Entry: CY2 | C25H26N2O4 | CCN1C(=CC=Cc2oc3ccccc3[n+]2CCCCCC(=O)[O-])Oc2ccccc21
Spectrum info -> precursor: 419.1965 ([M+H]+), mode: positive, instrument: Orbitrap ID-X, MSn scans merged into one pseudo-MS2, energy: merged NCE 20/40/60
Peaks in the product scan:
170.060; 1.00 | 172.076; 0.89 | 196.076; 0.56 | 419.197; 0.32 | 275.082; 0.26 | 194.060; 0.22 |
197.084; 0.21 | 158.060; 0.19 | 276.090; 0.18 | 157.052; 0.16 | 115.054; 0.16 | 277.097; 0.14 |
65.039; 0.13 | 144.081; 0.13 | 169.052; 0.10 | 247.087; 0.08
